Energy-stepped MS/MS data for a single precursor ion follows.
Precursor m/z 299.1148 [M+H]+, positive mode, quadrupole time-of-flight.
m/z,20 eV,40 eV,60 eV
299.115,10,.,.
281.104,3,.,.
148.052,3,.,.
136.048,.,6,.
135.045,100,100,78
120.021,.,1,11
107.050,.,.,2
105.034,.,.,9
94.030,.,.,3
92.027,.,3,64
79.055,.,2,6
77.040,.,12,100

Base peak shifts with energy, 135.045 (C8H7O2+) first, then 77.040 (C6H5+) at the top of the ramp.
Which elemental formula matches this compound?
C15H14N4O3
Write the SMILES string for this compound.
COc1ccccc1C(=O)NCc1nc(-c2ccco2)n[nH]1
